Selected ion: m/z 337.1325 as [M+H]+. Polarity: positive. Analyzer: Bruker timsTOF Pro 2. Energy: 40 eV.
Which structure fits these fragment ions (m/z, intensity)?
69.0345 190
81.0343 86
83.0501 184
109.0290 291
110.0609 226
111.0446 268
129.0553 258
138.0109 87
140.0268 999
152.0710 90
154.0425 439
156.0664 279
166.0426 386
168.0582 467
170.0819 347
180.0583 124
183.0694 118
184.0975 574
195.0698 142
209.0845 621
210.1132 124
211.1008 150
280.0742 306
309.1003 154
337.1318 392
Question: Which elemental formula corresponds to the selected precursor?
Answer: C17H22ClN2O3+
Question: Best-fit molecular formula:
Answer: C17H21ClN2O3
Question: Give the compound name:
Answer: 4-{2-[4-(2-chlorophenyl)-1,4-diazepan-1-yl]-2-oxoethyl}oxolan-2-one
Question: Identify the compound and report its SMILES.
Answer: O=C1CC(CC(=O)N2CCCN(c3ccccc3Cl)CC2)CO1
